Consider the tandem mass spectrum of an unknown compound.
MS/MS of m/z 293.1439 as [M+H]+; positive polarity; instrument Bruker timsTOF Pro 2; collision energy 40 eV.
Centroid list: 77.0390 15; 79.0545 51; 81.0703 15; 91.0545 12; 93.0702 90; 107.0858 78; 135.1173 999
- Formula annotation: C14H20N4OS
- Structure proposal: O=C(CSc1nnc[nH]1)NC12CC3CC(CC(C3)C1)C2
